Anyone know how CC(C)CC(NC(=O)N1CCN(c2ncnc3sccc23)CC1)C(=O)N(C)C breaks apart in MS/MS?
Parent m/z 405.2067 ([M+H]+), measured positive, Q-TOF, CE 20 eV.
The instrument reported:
"mass","rel. int."
"185.129","3.1"
"221.087","6.9"
"247.066","6.6"
"332.155","100.0"
"360.150","68.9"
"405.207","5.5"
Collision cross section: 192.1
